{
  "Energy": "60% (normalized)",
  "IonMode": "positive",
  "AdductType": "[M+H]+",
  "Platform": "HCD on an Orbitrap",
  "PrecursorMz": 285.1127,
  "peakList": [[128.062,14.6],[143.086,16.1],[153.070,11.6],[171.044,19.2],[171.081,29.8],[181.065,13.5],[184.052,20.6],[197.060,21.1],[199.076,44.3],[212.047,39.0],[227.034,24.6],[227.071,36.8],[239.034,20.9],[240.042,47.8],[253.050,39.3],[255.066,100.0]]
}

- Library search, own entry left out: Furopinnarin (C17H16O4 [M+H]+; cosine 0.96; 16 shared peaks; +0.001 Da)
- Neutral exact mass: 284.1049
- Formula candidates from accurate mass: C8H18FN4O4P (+1.6 ppm), C17H16O4 (+2.0 ppm), C7H14F2N6O4 (+3.4 ppm); 16 CHNOPSFCl formulas within 5 ppm
- Which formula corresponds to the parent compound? C17H16O4
- What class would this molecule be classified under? Furanocoumarins
- Compound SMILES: C=CC(C)(C)c1c2ccoc2c(OC)c2oc(=O)ccc12
- Assigned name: Benahorin
- Reported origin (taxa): Ruta pinnata
